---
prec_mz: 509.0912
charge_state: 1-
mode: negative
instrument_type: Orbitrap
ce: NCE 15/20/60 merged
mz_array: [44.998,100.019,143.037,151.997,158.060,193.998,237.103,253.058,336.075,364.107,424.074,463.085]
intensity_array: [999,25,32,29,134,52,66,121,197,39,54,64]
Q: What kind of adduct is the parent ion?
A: [M+HCOO]-
Q: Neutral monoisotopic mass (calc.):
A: 464.0930
Q: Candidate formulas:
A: C21H16F4N4O2S (0.0 ppm), C13H21FN2O15 (+0.9 ppm), C16H21ClN4O10 (-3.5 ppm), C15H22Cl2N8O3S (+3.7 ppm), C12H15F6N8O3P (+4.5 ppm); 207 CHNOPSFCl formulas within 5 ppm
Q: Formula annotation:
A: C21H16F4N4O2S
Q: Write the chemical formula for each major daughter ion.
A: 463.085 C21H15F4N4O2S-
Q: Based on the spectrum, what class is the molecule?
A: Azolidines / Imidazolidines
Q: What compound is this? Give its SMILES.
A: CNC(=O)c1ccc(N2C(=S)N(c3ccc(C#N)c(C(F)(F)F)c3)C(=O)C2(C)C)cc1F
Q: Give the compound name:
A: Enzalutamide
